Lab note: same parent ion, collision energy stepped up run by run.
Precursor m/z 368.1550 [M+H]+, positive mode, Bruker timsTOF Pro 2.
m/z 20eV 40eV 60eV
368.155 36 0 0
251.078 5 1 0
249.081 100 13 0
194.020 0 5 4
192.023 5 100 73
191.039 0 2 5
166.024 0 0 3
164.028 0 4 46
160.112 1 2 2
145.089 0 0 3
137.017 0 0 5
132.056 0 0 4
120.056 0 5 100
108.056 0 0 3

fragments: 249.081 C11H13N4OS+, 192.023 C8H6N3OS+, 164.028 C7H6N3S+
formula: C19H21N5OS
smiles: CC(CNC(=O)c1csc(-c2cnn(C)c2)n1)N1CCc2ccccc21
